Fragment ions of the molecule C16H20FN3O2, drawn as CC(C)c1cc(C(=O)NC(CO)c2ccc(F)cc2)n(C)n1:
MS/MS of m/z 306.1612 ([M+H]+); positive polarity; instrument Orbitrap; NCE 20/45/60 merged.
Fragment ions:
#M/Z|Abund|assignment
83.0601|100|C4H7N2+
91.0539|9|C7H7+
125.1071|15|C7H13N2+
126.0660|35|C5H8N3O+
162.0349|26|C9H5FNO+
168.1132|42|C8H14N3O+
219.0930|11|
306.1616|97|C16H21FN3O2+
